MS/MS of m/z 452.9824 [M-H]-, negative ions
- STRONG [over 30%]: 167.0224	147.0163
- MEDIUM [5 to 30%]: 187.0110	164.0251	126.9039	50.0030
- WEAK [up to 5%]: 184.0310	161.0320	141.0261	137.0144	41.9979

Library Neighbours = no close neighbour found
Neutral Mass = 453.9914
Formula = C14H11F4IN4O
Smiles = O=C(Cn1nc(C(F)F)cc1C(F)F)NN=Cc1cccc(I)c1
Instrument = Orbitrap ID-X
Collision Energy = 60% (normalized)
